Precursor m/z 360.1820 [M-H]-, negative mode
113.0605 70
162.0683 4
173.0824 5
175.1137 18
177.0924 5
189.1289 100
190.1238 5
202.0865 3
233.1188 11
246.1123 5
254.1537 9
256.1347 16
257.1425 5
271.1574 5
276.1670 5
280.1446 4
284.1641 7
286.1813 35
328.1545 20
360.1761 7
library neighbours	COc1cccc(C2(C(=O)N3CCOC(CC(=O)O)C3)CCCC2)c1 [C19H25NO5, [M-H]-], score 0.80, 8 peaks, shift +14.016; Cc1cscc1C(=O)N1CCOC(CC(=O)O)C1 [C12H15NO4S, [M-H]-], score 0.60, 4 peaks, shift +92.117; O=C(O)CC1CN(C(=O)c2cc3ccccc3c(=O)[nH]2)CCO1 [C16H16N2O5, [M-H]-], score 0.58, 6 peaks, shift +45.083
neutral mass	361.1889
formula	C20H27NO5
fragments	328.1545 C19H22NO4-; 286.1813 C18H24NO2-; 189.1289 C13H17O-; 175.1137 C12H15O-; 113.0605 C6H9O2-
smiles	COc1cc(C2(C(=O)N3CCOC(CC(=O)O)C3)CCCC2)ccc1C
instrument	Bruker timsTOF Pro 2
collision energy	40 eV
ccs	186.3
